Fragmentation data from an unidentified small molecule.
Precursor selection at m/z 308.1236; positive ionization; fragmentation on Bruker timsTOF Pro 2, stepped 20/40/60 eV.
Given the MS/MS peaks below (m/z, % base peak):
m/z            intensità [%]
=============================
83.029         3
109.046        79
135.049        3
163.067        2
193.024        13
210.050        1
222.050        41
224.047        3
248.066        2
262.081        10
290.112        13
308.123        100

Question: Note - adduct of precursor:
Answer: [M+H]+
Question: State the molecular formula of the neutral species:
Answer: C15H18FN3OS
Question: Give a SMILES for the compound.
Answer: CC1CCN(c2nnc(Cc3ccc(F)cc3)s2)CC1O
